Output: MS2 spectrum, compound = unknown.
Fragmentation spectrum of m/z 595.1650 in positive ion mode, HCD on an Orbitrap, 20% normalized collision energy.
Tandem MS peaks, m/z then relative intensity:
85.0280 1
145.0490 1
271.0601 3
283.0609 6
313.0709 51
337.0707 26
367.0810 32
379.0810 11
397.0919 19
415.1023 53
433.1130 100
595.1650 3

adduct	[M+H]+
formula	C27H30O15
smiles	O=c1cc(-c2ccc(O)cc2)oc2cc(O)c(C3OC(CO)C(O)C(O)C3OC3OC(CO)C(O)C(O)C3O)c(O)c12
name	Meloside A
